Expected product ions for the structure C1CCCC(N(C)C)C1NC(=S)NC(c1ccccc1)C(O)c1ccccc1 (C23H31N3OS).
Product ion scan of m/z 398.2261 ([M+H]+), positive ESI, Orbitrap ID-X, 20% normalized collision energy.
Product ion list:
```
m/z 398.227 (100) [C23H32N3OS+]
m/z 143.155 (89) [C8H19N2+]
m/z 353.169 (70) [C21H25N2OS+]
m/z 185.111 (59) [C9H17N2S+]
m/z 185.072 (25)
m/z 240.115 (19)
m/z 335.159 (18) [C21H23N2S+]
m/z 157.080 (10) [C7H13N2S+]
m/z 364.239 (10)
m/z 126.128 (5) [C8H16N+]
m/z 169.134 (5)
```
